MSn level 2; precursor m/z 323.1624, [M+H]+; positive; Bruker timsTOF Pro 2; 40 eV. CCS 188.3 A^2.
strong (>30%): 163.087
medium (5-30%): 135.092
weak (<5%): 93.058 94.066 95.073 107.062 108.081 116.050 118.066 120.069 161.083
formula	C17H18N6O
precursor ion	C17H19N6O+
fragments	163.087 C9H11N2O+, 161.083 C8H9N4+, 135.092 C8H11N2+
groups	amide, benzene ring, pyrazole
smiles	O=C(Nc1cccc(-c2nnc[nH]2)c1)c1n[nH]c2c1CCCCC2
